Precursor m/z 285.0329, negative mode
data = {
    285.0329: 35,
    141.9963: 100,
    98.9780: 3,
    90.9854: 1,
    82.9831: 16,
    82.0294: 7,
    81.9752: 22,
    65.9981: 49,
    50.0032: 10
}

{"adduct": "[M-H]-", "formula": "C14H10N2O3S", "fragments": "141.9963 C5H4NO2S-; 82.9831 C3HNS-; 81.9752 C3NS-", "groups": "ester; ketone; methoxy; benzene ring; indole; thiazole", "smiles": "COC(=O)c1csc(C(=O)c2c[nH]c3ccccc23)n1", "instrument": "Orbitrap ID-X", "collision_energy": "merged NCE 20/30/60"}
